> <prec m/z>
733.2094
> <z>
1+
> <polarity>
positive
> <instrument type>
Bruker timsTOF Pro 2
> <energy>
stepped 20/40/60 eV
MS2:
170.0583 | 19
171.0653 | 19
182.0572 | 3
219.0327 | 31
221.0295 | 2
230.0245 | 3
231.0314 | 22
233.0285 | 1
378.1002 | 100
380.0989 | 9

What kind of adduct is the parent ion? [2M+Na]+. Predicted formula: C17H17N5O2S. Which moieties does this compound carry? amide, benzene ring. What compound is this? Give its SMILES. CC(C(=O)Nc1ccccc1)S(=O)Cc1nnnn1-c1ccccc1.
